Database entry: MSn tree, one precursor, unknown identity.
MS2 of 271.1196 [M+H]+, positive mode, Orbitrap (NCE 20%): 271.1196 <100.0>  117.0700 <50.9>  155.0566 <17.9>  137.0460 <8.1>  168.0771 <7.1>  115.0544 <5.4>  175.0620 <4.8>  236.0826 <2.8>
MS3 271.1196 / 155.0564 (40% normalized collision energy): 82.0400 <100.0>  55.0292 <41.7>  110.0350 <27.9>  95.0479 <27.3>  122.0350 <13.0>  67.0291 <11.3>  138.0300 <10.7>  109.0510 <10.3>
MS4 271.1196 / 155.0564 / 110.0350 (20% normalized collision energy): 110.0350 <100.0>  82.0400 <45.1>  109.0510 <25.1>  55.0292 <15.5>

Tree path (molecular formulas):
C14H15N4O2+, minus C9H8 gives C5H7N4O2+, minus CH3NO gives C4H4N3O+
Formula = C14H14N4O2
Smiles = O=C(NO)c1cnc(NC2(c3ccccc3)CC2)nc1
